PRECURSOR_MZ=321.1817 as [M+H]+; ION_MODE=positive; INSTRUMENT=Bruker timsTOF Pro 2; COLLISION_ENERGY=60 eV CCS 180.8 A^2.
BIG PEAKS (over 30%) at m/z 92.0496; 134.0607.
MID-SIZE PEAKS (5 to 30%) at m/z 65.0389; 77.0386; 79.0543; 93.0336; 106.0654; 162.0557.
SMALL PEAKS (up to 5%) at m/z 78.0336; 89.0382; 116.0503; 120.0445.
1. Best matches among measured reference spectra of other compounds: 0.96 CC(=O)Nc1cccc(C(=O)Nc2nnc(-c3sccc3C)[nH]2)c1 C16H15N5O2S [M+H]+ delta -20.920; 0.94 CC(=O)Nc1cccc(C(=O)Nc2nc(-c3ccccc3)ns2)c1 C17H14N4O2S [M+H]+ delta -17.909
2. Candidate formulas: C17H24N2O4 (+2.5 ppm), C7H23ClF2N10 (-6.1 ppm), C12H24F4N2O3 (+6.6 ppm); 26 CHNOPSFCl formulas within 10 ppm
3. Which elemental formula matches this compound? C17H24N2O4
4. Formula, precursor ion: C17H25N2O4+
5. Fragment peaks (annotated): 162.0557 C9H8NO2+, 134.0607 C8H8NO+, 106.0654 C7H8N+, 93.0336 C6H5O+, 92.0496 C6H6N+, 79.0543 C6H7+, 77.0386 C6H5+, 65.0389 C5H5+
6. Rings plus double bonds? 7
7. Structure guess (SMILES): O(CC(=O)N(C(C)C)C(C)C)C(=O)c1cccc(NC(C)=O)c1
